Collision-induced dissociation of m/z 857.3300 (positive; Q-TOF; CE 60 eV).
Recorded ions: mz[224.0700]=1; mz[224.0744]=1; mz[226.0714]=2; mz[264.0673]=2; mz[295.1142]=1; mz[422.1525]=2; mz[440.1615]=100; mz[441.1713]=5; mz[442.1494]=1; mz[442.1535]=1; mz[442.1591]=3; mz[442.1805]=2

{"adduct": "[2M+Na]+", "formula": "C21H27N3O4S", "fragments": "440.1615 C21H27N3NaO4S+", "smiles": "s1c(NC(=O)C(C)(C)C)cc(C)c1C(=O)N(C)CC(=O)Nc1ccc(OC)cc1"}
